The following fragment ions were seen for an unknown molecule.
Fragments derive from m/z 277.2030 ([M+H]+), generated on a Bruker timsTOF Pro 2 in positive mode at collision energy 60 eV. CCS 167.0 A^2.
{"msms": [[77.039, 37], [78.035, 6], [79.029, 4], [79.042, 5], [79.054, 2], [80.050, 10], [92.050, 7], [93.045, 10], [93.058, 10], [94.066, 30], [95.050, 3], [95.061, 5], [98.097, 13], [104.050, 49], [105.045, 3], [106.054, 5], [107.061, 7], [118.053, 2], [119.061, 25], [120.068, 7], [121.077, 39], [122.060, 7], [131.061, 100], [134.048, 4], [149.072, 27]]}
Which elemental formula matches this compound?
C15H24N4O
What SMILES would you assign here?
CNCC1CCCN(C(=O)c2cncnc2C(C)C)C1
